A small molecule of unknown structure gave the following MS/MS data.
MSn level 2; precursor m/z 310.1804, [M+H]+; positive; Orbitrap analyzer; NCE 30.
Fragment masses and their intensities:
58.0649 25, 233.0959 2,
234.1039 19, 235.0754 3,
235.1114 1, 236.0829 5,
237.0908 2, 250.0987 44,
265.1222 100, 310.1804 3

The [M+H]+ assignment implies a neutral mass of 310.1804 - 1.0073 = 309.1731 Da.
Entry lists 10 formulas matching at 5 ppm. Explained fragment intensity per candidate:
C12H25ClFN5O -0.1 ppm, 87%
C11H25FN5O2P +0.4 ppm, 98%
C20H23NO2 +0.8 ppm, 97%
C10H21F2N7O2 +2.1 ppm, 97%
Tie-break: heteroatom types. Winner C20H23NO2 (+0.8 ppm, RDBE 10); runner-up C11H25FN5O2P needs more element kinds.
How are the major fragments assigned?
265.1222 C18H17O2+, loss of dimethylamine or ethylamine (C2H7N)
250.0987 C17H14O2+, loss of C3H10N
236.0829 C16H12O2+, loss of C4H12N
234.1039 C17H14O+, loss of C3H10NO
58.0649 C3H8N+, loss of C17H16O2; dimethyliminium
Q: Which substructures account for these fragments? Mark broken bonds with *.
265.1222 *CCc1cc(OC)c(OC)c2c1ccc1ccccc12
250.0987 *Cc1cc(OC)c(OC)c2c1ccc1ccccc12
236.0829 *c1cc(OC)c(OC)c2c1ccc1ccccc12
58.0649 *CN(C)C
The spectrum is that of Atherosperminine, C20H23NO2, SMILES COc1cc(CCN(C)C)c2ccc3ccccc3c2c1OC.
